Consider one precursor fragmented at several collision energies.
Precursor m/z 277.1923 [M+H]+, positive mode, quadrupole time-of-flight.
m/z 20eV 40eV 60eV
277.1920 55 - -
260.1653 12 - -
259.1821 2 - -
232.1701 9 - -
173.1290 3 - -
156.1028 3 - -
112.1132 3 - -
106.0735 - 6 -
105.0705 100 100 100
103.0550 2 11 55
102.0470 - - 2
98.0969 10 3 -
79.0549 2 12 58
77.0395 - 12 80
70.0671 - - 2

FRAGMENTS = 260.1653 C16H22NO2+, 105.0705 C8H9+, 103.0550 C8H7+, 79.0549 C6H7+, 77.0395 C6H5+
FORMULA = C16H24N2O2
SMILES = CC1CC(N)CCN1C(=O)COCCc1ccccc1
